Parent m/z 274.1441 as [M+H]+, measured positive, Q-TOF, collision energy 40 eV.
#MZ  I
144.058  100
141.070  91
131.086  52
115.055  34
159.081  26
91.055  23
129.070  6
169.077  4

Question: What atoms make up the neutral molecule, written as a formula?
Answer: C16H19NO3
Question: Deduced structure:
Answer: Cc1ccccc1C1CC1C(=O)NC1(C(=O)O)CCC1
Question: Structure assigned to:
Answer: 1-[2-(2-methylphenyl)cyclopropaneamido]cyclobutane-1-carboxylic acid
